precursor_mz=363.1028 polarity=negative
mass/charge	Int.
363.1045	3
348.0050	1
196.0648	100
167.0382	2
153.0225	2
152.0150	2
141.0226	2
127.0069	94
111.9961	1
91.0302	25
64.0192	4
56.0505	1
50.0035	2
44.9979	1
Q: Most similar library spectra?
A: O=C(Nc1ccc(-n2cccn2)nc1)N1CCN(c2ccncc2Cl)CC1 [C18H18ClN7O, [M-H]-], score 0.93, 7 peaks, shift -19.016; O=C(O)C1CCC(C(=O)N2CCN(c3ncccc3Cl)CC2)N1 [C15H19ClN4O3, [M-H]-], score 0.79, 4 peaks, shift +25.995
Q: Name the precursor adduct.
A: [M-H]-
Q: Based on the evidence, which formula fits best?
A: C17H18ClFN4O2
Q: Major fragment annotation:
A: 196.0648 C9H11ClN3-; 127.0069 C5H4ClN2-; 91.0302 C5H3N2-; 64.0192 C4H2N-
Q: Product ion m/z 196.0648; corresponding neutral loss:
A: C8H6FNO2
Q: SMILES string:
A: COc1ccc(NC(=O)N2CCN(c3ccncc3Cl)CC2)cc1F
Q: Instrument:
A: Orbitrap ID-X, MSn scans merged into one pseudo-MS2
Q: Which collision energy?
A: NCE 20/30/40/60 merged
